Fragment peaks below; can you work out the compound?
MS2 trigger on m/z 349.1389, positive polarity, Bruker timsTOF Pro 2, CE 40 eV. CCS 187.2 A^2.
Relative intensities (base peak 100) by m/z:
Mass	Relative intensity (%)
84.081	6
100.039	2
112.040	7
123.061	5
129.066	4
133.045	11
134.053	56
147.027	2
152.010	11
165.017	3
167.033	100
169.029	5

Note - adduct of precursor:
[M+H]+
Parent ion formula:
C18H22FN2O2S+
What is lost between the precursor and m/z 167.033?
C9H14N2O2
Which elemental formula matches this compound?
C18H21FN2O2S
Substructures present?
amide; lactam; thioether; benzene ring; aryl fluoride
Structure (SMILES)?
O=C(NC1CCSc2c(F)cccc21)C1CC(=O)N(CC2CC2)C1
